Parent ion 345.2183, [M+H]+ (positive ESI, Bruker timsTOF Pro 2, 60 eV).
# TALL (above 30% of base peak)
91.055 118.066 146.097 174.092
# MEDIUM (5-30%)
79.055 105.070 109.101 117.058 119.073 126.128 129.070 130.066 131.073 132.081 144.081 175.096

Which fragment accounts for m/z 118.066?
C8H8N+
What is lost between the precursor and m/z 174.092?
C9H17NO2
What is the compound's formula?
C20H28N2O3
Assigned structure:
N1(c2cccc(CC(=O)N3CCC(O)CC(C)(C)C3)c2)CCCC1=O
